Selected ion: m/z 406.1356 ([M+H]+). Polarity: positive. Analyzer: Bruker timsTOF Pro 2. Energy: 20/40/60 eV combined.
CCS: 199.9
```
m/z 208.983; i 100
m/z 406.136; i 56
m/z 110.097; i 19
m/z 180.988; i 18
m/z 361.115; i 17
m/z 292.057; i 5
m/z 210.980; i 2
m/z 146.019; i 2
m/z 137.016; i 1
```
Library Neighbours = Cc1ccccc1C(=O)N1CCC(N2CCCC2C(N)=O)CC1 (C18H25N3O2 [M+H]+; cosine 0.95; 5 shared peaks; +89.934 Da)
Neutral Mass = 405.1278
Formula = C20H24ClN3O2S
Fragments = 361.115 C19H22ClN2OS+; 292.057 C15H15ClNOS+; 208.983 C10H6ClOS+; 180.988 C9H6ClS+; 110.097 C7H12N+
Rdbe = 10
Groups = amide, tertiary amine, benzene ring, piperidine, pyrrolidine, thiophene, aryl chloride
Smiles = C1CN(C(=O)c2sc3cc(C)ccc3c2Cl)CCC1N1CCCC1C(N)=O
